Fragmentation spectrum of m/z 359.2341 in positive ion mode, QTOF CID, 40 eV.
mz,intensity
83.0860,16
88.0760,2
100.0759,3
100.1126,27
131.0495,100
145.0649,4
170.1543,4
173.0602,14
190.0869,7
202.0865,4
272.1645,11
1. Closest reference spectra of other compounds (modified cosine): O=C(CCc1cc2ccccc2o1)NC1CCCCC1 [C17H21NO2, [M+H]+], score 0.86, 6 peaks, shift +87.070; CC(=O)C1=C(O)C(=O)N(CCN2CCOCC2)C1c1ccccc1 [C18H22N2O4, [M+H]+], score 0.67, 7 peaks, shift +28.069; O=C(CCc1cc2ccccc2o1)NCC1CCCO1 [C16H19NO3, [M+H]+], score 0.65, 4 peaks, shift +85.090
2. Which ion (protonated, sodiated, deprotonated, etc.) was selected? [M+H]+
3. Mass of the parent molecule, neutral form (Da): 358.2256
4. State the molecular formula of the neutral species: C21H30N2O3
5. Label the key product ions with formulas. 272.1645 C17H22NO2+, 202.0865 C12H12NO2+, 190.0869 C11H12NO2+, 173.0602 C11H9O2+, 170.1543 C10H20NO+, 131.0495 C9H7O+, 100.1126 C6H14N+, 83.0860 C6H11+
6. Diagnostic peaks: 100.0759 = methylene-morpholinium
7. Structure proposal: CC(C)CC(CNC(=O)CCc1cc2ccccc2o1)N1CCOCC1
